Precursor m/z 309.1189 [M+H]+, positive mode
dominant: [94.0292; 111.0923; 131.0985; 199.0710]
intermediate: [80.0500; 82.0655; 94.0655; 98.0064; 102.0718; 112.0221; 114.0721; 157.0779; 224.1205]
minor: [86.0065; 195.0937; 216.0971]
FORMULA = C14H17FN4OS
SMILES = O=C(NCC1CC(F)CN1Cc1nccs1)c1ccc[nH]1
NAME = N-{[(2S,4S)-4-fluoro-1-[(1,3-thiazol-2-yl)methyl]pyrrolidin-2-yl]methyl}-1H-pyrrole-2-carboxamide
INSTRUMENT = Bruker timsTOF Pro 2
COLLISION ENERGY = 40 eV
CCS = 166.9
